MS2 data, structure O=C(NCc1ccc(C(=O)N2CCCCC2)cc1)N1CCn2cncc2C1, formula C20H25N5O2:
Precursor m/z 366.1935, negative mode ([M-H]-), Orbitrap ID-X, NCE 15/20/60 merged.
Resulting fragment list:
m=41.998 h=3 CNO-
m=44.998 h=94
m=67.030 h=6
m=120.056 h=4
m=121.029 h=4
m=122.072 h=51 C6H8N3-
m=144.082 h=3 C10H10N-
m=188.107 h=3
m=243.114 h=39 C14H15N2O2-
m=286.157 h=100 C16H20N3O2-
m=320.178 h=59
m=366.195 h=65 C20H24N5O2-
